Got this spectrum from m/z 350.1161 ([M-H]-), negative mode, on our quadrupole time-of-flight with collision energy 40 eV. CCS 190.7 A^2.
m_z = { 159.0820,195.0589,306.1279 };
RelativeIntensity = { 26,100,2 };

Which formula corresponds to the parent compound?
C18H22ClNO4
How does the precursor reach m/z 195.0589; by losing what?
C7H9NO3
Does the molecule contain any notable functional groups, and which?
carboxylic acid, amide, benzene ring, piperidine, aryl chloride
Structural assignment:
O=C(O)C1CCCN(C(=O)C2(c3ccc(Cl)cc3)CCOCC2)C1
